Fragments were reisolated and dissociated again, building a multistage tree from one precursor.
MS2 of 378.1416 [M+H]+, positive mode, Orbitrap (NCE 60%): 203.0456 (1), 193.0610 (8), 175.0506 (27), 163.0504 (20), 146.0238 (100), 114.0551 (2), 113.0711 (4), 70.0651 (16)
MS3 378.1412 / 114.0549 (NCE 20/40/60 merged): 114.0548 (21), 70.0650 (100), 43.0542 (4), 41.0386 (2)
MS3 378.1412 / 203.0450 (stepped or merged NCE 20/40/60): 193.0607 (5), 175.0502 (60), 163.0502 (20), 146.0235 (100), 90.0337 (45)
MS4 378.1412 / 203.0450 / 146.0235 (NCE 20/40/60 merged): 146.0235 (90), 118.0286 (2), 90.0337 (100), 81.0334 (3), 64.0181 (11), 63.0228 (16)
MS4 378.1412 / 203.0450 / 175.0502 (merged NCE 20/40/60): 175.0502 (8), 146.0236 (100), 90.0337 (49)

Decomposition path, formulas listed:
C16H20N5O6+, minus C11H12N4O4 gives C5H8NO2+
C16H20N5O6+, minus C6H13N3O3 gives C10H7N2O3+, minus C2H3NO gives C8H4NO2+
C16H20N5O6+, minus C6H13N3O3 gives C10H7N2O3+, minus CO gives C9H7N2O2+
Formula: C16H19N5O6
Class: Organic acids and derivatives / Carboxylic acids and derivatives
Smiles: O=C(N)NCCCC(NC(=O)Cn1c(=O)[nH]c2ccccc2c1=O)C(=O)O
